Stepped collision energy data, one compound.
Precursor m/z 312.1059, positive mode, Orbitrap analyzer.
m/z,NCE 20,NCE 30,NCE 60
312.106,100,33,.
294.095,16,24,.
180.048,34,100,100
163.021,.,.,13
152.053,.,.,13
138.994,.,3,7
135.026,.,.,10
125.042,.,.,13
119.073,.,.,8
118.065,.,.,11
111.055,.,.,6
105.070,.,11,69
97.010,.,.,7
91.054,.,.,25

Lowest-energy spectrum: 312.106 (C18H18NO2S+) on top. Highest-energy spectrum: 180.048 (C9H10NOS+) on top.
{"adduct": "[M+H]+", "fragments": "294.095 C18H16NOS+; 180.048 C9H10NOS+; 105.070 C8H9+; 91.054 C7H7+", "formula": "C18H17NO2S", "name": "2-(2-phenylethyl)-5,6,7,8-tetrahydro-4H-[1]benzothieno[2,3-d][1,3]oxazin-4-one", "smiles": "O=c1oc(CCc2ccccc2)nc2sc3c(c12)CCCC3"}
